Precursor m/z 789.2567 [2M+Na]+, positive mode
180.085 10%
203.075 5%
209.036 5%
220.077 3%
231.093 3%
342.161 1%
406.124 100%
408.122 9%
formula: C17H25N3O3S2
smiles: CC(C)(C)c1nc(CS(=O)(=O)Cc2csc(C3CCCCC3)n2)no1
instrument: Bruker timsTOF Pro 2
collision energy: 60 eV
ccs: 269.9
